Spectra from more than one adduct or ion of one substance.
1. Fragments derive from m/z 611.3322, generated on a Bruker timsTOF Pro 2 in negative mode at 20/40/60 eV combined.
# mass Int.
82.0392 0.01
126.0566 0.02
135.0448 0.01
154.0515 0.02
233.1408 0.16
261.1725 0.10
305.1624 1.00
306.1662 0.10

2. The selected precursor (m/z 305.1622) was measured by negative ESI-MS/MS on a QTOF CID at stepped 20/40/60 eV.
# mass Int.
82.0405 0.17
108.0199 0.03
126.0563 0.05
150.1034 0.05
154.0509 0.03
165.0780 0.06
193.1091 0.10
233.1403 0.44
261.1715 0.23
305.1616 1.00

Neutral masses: 306.1697 from 611.3322 as [2M-H]-; 306.1695 from 305.1622 as [M-H]-.
{"formula": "C15H22N4O3", "fragments": "from the [M-H]- precursor, 261.1715 C14H21N4O-; 233.1403 C12H17N4O-; 193.1091 C9H13N4O-; 165.0780 C7H9N4O-; 82.0405 C3H4N3-", "smiles": "O=C(CN1CCCC1C(=O)O)Nc1ccnn1C1CCCC1", "name": "1-{[(1-cyclopentyl-1H-pyrazol-5-yl)carbamoyl]methyl}pyrrolidine-2-carboxylic acid"}
